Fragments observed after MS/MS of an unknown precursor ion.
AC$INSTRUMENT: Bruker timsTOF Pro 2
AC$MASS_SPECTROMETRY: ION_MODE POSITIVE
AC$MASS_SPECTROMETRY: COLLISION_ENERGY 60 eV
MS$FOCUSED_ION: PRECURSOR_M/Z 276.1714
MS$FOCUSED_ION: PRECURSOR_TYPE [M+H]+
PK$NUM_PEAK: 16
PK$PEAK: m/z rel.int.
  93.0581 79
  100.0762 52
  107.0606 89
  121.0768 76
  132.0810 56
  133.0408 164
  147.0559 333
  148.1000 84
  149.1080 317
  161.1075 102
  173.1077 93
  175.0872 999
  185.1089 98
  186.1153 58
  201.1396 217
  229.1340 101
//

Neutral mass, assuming [M+H]+: 276.1714 - 1.0073 = 275.1641 Da.
Accurate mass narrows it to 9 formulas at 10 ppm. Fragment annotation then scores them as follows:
C12H22FN3O3 -1.4 ppm, 24%
C15H21N3O2 +2.7 ppm, 100%
C10H22ClN7 +5.8 ppm, 54%
C8H18FN9O +8.3 ppm, 83%
C15H21N3O2 accounts for the largest share of fragment intensity and is selected (+2.7 ppm, RDBE 7).
Fragment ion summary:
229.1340 C14H17N2O+, loss of CH5NO
201.1396 C13H17N2+, loss of C2H5NO2
175.0872 C10H11N2O+, loss of C5H11NO
161.1075 C10H13N2+, loss of C5H9NO2
149.1080 C9H13N2+, loss of C6H9NO2
147.0559 C8H7N2O+, loss of C7H15NO
133.0408 C7H5N2O+, loss of C8H17NO
Our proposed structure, NC1(C(=O)Nc2cnc3c(c2)CCCC3)CCOCC1, matches the formula C15H21N3O2.
Be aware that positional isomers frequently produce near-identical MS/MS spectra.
